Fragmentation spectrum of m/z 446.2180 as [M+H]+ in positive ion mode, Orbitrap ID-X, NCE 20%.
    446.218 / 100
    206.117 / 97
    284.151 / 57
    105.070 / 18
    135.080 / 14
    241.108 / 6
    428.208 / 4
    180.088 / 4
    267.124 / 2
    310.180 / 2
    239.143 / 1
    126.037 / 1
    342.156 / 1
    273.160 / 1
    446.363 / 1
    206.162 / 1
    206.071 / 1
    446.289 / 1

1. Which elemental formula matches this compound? C25H27N5O3
2. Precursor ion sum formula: C25H28N5O3+
3. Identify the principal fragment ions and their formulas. 284.151 C15H18N5O+, 206.117 C12H16NO2+, 105.070 C8H9+
4. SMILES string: CCOc1ccc(CC(=O)NCCn2ncc3c(=O)n(Cc4ccccc4C)cnc32)cc1
